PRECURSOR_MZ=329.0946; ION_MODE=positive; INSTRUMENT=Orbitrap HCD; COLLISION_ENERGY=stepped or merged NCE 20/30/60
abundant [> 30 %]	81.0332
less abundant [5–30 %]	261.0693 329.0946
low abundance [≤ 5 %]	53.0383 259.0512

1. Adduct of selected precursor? [M+H]+
2. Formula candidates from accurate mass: C17H16N2O3S (-2.6 ppm), C17H13F5O (-4.1 ppm), C13H19ClF2O5 (-4.8 ppm); 44 CHNOPSFCl formulas within 5 ppm
3. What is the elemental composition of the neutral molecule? C17H16N2O3S
4. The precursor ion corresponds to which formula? C17H17N2O3S+
5. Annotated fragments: 261.0693 C13H13N2O2S+, 81.0332 C5H5O+, 53.0383 C4H5+
6. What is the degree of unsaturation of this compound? 11
7. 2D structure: COc1cccc2sc(N(Cc3ccco3)C(=O)C3CC3)nc12
